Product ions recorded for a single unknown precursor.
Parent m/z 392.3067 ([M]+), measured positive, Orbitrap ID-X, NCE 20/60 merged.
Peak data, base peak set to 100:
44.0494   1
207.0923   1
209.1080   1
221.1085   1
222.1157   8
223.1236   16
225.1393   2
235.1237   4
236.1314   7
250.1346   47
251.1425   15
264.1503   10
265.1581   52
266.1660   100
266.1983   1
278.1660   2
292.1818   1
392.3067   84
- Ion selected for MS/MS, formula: C26H38N3+
- What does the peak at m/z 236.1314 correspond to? C16H16N2+
- Assign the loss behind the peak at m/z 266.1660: C9H18
- Chemical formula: C26H38N3+
- Proposed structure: CCCCCCCCC[n+]1c2cc(N(C)C)ccc2cc2ccc(N(C)C)cc21
- What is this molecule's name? 3,6-Bis(dimethylamino)-10-nonylacridinium
